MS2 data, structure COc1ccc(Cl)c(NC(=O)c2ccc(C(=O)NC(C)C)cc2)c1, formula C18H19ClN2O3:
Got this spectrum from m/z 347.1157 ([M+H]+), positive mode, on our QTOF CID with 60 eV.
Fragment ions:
high, > 30 %: 77.039	103.018	104.026	105.034	129.011	148.040	225.079. mid, 5–30 %: 75.024	92.050	120.045	130.029	154.066	182.060	210.055	237.067. low, ≤ 5 %: 74.016	212.071.
